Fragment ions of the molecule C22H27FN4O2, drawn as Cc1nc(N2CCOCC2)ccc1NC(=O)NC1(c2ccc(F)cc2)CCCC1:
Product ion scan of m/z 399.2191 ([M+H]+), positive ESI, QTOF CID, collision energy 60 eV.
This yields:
strong (>30%): 176.0822 220.1085
medium (5-30%): 105.0449 133.0398 148.0871 149.0683 150.1029 174.0663
weak (<5%): 78.0342 80.0496 107.0604 109.0447 135.0542 150.0668 159.0552 161.0601 194.1290 202.0976 218.0931
